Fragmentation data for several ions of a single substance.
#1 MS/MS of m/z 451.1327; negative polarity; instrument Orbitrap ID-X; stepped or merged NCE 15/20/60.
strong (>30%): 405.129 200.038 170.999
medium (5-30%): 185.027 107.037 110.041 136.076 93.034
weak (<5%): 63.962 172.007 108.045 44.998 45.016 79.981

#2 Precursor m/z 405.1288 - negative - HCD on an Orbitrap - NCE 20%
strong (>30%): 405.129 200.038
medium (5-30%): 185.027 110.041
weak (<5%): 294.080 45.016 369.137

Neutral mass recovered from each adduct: 406.1345 from 451.1327 as [M+HCOO]-, 406.1361 from 405.1288 as [M-H]-.
{"formula": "C20H23FN2O4S", "fragments": "from the [M-H]- precursor, 294.080 C14H16NO4S-, 200.038 C8H10NO3S-, 185.027 C8H9O3S-, 110.041 C6H5FN-", "smiles": "CCOc1cccc(S(=O)(=O)N2CCC(C(=O)Nc3ccc(F)cc3)CC2)c1"}
